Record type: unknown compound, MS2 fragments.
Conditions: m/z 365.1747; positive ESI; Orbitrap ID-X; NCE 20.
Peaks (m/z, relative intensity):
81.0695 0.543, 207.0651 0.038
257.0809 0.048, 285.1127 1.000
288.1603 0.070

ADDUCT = [M+H]+
FORMULA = C23H24O4
SMILES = CC12CCC3C1C(c1c(cc(O)c(C(=O)c4ccccc4)c1O)O2)C3(C)C
NAME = Clusiacyclol A
REPORTED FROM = Clusia multiflora
